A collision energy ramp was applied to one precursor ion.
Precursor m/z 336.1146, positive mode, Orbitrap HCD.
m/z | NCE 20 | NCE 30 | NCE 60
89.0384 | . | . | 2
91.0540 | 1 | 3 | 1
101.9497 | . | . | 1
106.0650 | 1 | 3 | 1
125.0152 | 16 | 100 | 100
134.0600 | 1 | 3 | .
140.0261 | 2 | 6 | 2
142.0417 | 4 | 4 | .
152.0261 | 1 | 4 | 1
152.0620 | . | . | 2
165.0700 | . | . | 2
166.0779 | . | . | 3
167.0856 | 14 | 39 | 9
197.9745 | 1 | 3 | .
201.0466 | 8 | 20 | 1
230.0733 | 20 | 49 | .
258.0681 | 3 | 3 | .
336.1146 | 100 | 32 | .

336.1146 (C21H19ClNO+) dominates at low energy and 125.0152 (C7H6Cl+) at high energy.
Question: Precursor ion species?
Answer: [M+H]+
Question: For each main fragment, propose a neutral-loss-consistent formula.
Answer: 230.0733 C14H13ClN+; 167.0856 C13H11+; 125.0152 C7H6Cl+
Question: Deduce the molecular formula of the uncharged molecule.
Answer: C21H18ClNO
Question: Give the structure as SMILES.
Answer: O=C(NCc1ccccc1Cl)C(c1ccccc1)c1ccccc1
